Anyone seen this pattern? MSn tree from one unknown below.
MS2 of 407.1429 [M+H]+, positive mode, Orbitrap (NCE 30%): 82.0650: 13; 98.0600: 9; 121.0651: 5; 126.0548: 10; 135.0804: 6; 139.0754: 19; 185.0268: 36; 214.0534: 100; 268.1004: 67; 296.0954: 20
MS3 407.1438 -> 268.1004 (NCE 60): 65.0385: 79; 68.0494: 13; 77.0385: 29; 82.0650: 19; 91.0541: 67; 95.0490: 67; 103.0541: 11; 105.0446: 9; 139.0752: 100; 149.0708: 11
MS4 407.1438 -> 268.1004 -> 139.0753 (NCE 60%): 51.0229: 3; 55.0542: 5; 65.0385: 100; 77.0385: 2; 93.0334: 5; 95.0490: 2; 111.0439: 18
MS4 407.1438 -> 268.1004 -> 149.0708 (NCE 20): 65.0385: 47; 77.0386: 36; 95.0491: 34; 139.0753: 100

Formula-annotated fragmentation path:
C20H24FN2O4S+ -(C7H6FNO)-> C13H18NO3S+
{"formula": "C20H23FN2O4S", "smiles": "CCOc1cccc(S(=O)(=O)N2CCC(C(=O)Nc3ccc(F)cc3)CC2)c1"}
